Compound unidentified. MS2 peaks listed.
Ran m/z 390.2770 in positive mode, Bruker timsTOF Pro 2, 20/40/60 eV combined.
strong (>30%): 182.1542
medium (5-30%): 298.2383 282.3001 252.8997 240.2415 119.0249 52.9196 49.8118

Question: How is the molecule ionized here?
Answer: [M+NH4]+
Question: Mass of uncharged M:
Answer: 372.2413
Question: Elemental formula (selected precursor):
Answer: C22H36N3O3+
Question: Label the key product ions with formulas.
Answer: 182.1542 C11H20NO+
Question: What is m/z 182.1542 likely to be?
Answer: C11H20NO+
Question: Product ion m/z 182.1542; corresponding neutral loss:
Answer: C11H16N2O2
Question: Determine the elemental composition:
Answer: C22H32N2O3
Question: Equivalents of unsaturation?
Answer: 8
Question: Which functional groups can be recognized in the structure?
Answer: amide, phenol, benzene ring
Question: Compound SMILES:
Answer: CC1CCN(C(=O)C2CCC(NC(=O)C(C)(C)C)CC2)c2c(O)cccc21
Question: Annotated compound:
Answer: N-[4-(8-hydroxy-4-methyl-1,2,3,4-tetrahydroquinoline-1-carbonyl)cyclohexyl]-2,2-dimethylpropanamide
